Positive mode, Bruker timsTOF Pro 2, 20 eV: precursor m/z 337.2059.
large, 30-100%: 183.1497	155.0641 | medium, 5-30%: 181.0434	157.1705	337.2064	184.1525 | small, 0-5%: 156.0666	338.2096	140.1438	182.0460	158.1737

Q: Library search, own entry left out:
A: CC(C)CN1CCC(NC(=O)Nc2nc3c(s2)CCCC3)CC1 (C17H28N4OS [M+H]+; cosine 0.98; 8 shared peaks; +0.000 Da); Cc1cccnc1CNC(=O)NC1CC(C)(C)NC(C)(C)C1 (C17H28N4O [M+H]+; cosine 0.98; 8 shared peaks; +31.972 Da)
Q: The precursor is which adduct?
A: [M+H]+
Q: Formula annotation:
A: C17H28N4OS
Q: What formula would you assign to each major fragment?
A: 183.1497 C10H19N2O+, 181.0434 C8H9N2OS+, 155.0641 C7H11N2S+
Q: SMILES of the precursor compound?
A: CCCCN1CCC(NC(=O)Nc2nc3c(s2)CCCC3)CC1
